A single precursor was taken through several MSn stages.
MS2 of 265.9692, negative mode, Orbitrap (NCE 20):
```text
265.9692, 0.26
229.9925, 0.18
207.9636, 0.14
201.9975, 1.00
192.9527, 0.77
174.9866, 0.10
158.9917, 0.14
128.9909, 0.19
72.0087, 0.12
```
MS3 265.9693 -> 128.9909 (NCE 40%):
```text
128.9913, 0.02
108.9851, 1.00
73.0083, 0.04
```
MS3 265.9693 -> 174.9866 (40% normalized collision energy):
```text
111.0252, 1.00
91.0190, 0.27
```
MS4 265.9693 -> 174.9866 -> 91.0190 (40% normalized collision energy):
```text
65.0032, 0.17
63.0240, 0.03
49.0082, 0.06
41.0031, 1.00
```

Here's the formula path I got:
C8H6ClFNO4S- -(C2H3NO4S)-> C6H3ClF-
1. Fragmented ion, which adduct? [M-H]-
2. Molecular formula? C8H7ClFNO4S
3. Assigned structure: O=C(O)CNS(=O)(=O)c1ccc(F)cc1Cl
